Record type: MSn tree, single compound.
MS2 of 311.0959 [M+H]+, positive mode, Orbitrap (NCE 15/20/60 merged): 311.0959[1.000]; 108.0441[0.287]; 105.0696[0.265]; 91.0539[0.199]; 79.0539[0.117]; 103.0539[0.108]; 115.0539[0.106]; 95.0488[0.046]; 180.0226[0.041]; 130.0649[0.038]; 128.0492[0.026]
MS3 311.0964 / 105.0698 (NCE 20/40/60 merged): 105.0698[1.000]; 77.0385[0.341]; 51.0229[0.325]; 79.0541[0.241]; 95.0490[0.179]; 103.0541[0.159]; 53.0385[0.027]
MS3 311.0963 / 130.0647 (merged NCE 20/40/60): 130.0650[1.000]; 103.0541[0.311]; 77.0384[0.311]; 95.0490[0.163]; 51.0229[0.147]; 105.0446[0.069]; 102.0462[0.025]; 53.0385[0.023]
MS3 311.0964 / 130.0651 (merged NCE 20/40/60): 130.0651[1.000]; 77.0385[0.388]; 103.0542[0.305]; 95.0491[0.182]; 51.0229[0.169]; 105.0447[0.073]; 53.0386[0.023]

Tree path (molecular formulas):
C16H15N4OS+, minus C8H6N4OS gives C8H9+
{"formula": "C16H14N4OS", "smiles": "s1c(CCc2ccccc2)nn2c(-c3ccoc3C)nnc12"}
